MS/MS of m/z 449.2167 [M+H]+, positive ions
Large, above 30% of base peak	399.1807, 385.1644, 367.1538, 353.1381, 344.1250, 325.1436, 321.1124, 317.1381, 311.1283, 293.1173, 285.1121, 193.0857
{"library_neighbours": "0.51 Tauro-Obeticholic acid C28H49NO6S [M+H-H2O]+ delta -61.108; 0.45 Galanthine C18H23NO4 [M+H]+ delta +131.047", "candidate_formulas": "C24H32O8 (-0.7 ppm), C26H26F2N4O (+4.4 ppm), C25H34ClFN2S (-4.7 ppm); 83 CHNOPSFCl formulas within 5 ppm", "formula": "C24H32O8", "fragments": "399.1807 C23H27O6+; 385.1644 C22H25O6+; 367.1538 C22H23O5+; 353.1381 C21H21O5+; 325.1436 C20H21O4+; 317.1381 C18H21O5+; 285.1121 C17H17O4+; 193.0857 C11H13O3+", "class": "Organooxygen compounds", "smiles": "C=CCC1=CC2(OC)C(=O)C(OC)(OC)C1C1C(OC)(OC)C(=O)C(OC)=CC12CC=C", "name": "Asatone", "main_genus": "Asarum", "instrument": "Orbitrap ID-X", "collision_energy": "15% (normalized)"}
